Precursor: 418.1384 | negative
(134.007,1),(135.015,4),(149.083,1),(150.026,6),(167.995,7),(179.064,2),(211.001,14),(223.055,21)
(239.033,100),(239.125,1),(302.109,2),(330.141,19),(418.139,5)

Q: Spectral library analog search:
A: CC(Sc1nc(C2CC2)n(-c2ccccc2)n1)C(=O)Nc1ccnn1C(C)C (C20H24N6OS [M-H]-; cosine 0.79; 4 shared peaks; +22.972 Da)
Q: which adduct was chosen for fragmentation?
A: [M-H]-
Q: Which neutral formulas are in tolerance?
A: C15H22FN5O8 (+1.0 ppm), C19H25N5O2S2 (+1.7 ppm), C18H21F4N3O4 (-2.7 ppm), C13H30N3O8PS (-8.2 ppm), C11H24F3N9OS2 (-9.7 ppm); 161 CHNOPSFCl formulas within 10 ppm
Q: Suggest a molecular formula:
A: C19H25N5O2S2
Q: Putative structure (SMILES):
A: CCn1c(SC(C)C(=O)Nc2ccnn2C(C)C)nc2sc(C)c(C)c2c1=O
Q: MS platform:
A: Bruker timsTOF Pro 2
Q: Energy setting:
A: stepped 20/40/60 eV
Q: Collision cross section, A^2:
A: 208.0
